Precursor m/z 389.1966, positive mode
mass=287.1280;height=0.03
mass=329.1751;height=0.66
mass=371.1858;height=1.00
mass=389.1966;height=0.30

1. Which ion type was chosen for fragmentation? [M+H]+
2. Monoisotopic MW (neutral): 388.1886
3. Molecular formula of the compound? C22H28O6
4. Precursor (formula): C22H29O6+
5. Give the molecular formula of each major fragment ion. 371.1858 C22H27O5+; 329.1751 C20H25O4+; 287.1280 C17H19O4+
6. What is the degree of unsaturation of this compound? 9
7. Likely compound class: 1-benzopyrans
8. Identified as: Calolongic acid
9. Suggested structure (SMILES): CCCC(CC(=O)O)c1c(O)c2c(c3c1OC(C)(C)C=C3)OC(C)C(C)C2=O
10. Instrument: Orbitrap ID-X
11. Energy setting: NCE 20
